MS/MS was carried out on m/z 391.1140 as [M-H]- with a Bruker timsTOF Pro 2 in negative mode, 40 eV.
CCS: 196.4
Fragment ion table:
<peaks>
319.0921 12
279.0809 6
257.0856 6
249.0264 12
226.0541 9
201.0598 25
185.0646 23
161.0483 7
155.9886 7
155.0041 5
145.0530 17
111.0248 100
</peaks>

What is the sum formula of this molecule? C19H21FN2O4S
Suggested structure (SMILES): CC(Oc1cccc(F)c1)C(=O)Nc1ccc(S(=O)(=O)N(C)C2CC2)cc1
